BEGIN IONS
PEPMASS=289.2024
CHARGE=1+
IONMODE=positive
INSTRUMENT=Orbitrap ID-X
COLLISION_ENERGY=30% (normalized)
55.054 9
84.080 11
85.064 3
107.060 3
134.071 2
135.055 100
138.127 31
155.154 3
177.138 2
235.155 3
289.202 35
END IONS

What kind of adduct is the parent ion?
[M+H]+
Monoisotopic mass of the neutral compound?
288.1950
Which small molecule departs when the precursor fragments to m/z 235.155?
C4H6
Provide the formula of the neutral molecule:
C16H24N4O
What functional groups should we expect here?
amide, tertiary amine, piperidine
Tentative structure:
O=C(CCc1cnccn1)NC1CCN(CC2CC2)CC1
